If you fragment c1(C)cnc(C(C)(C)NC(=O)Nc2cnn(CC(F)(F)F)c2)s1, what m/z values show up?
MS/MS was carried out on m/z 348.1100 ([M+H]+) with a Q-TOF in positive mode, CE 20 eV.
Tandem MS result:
m=140.0536;h=100
m=157.0799;h=6 "C7H13N2S+"
m=183.0593;h=3 "C8H11N2OS+"
m=348.1113;h=3 "C13H17F3N5OS+"
